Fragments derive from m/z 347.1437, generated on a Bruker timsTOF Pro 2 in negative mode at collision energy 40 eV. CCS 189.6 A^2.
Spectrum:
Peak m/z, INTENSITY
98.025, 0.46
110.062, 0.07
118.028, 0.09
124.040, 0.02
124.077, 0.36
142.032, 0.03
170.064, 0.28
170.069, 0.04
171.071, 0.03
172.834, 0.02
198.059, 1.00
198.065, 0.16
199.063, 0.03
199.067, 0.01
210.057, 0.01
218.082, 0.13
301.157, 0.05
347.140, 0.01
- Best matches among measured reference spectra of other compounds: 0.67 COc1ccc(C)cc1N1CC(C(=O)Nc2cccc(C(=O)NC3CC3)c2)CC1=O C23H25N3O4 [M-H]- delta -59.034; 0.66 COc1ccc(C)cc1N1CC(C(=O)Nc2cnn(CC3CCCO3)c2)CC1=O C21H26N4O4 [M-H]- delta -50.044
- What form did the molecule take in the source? [M-H]-
- Neutral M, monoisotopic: 348.1508
- Elemental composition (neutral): C18H24N2O3S
- What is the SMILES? COc1ccc(CN2CC(C(=O)NC3CCSCC3)CC2=O)cc1
